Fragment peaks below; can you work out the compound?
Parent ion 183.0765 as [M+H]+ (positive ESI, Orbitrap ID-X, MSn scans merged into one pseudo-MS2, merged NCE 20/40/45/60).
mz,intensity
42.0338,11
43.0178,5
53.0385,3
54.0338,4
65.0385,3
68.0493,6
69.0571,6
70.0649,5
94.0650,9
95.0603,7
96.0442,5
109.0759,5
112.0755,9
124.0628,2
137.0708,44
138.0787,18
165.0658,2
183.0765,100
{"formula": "C8H10N2O3", "smiles": "Cc1nc(=O)[nH]c(C)c1CC(=O)O"}
